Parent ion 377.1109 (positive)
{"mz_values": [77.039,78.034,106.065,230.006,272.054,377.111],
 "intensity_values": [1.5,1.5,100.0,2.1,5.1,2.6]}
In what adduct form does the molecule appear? [M+H]+. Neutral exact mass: 376.1028. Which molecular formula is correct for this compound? C17H20N4O2S2. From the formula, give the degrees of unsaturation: 10. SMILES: CCCn1c(SCCc2ccncc2)nc2cc(S(N)(=O)=O)ccc21. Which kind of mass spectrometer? Bruker timsTOF Pro 2. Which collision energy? stepped 20/40/60 eV. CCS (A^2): 182.0.
